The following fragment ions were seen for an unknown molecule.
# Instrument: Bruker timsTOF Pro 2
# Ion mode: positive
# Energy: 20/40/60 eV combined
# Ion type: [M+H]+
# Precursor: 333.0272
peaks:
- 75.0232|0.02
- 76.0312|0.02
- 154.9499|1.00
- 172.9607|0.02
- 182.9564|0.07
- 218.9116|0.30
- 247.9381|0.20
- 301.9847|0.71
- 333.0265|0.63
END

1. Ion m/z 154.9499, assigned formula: C6H4Br+
2. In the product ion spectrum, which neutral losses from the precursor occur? CH5N (methylamine) to 301.9847
3. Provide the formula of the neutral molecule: C12H17BrN2O2S
4. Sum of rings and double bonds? 5
5. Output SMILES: O=S(=O)(c1cccc(Br)c1)N1CCCC(NC)C1
